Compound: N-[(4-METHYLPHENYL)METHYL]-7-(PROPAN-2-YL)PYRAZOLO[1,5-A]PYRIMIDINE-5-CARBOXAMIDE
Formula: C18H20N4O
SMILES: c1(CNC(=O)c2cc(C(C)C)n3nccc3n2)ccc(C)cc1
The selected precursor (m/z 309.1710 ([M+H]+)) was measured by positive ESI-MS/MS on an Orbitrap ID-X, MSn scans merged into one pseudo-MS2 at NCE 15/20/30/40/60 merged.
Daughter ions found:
51.0230:222 | 53.0386:55 | 65.0385:45 | 77.0385:256 | 79.0541:247 | 95.0491:153 | 103.0541:178 | 105.0698:999
